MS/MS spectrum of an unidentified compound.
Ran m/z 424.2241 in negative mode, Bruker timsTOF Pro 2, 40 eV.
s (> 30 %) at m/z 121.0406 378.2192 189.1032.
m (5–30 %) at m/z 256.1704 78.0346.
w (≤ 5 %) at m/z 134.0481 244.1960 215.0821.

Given [M+HCOO]-, one obtains M = 424.2241 - 44.9982 = 379.2259 Da.
formula_candidates=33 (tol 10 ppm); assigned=C23H29N3O2; error=-0.2 ppm; rdbe=11
Peak-by-peak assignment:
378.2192 C23H28N3O2-, loss of formic acid from the adduct (CH2O2)
256.1704 C17H22NO-, loss of C7H8N2O3
189.1032 C11H13N2O-, loss of C13H17NO3
121.0406 C6H5N2O-, loss of C18H25NO3
78.0346 C5H4N-, loss of C19H26N2O4
Possible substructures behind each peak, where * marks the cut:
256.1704 *CCC(CC*)C(=O)NC(C)c1ccc(C(C)C)cc1
189.1032 *C1CCN(C(=O)c2ccncc2)CC1
121.0406 *N(*)C(=O)c1ccncc1
78.0346 *c1ccncc1
On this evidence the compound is N-{1-[4-(propan-2-yl)phenyl]ethyl}-1-(pyridine-4-carbonyl)piperidine-4-carboxamide (C23H29N3O2), SMILES CC(C)c1ccc(C(C)NC(=O)C2CCN(C(=O)c3ccncc3)CC2)cc1.
